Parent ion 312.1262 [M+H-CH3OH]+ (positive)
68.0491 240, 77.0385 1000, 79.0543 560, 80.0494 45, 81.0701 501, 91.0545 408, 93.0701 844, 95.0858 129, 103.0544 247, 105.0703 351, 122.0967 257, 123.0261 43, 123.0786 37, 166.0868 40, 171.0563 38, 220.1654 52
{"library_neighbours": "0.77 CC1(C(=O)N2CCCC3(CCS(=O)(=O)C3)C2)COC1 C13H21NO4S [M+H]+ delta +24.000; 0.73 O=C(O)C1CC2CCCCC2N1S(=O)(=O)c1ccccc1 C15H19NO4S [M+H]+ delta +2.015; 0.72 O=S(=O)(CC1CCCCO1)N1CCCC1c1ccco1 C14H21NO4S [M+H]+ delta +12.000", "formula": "C16H25NO5S", "fragments": "93.0701 C7H9+, 91.0545 C7H7+, 81.0701 C6H9+, 79.0543 C6H7+, 77.0385 C6H5+", "groups": "ester, alcohol, methoxy, sulfonamide, pyrrolidine", "smiles": "COC(=O)C1CCCCC1S(=O)(=O)N1CC2CC3CC2C1C3O", "instrument": "Bruker timsTOF Pro 2", "collision_energy": "60 eV", "ccs": "160.7"}
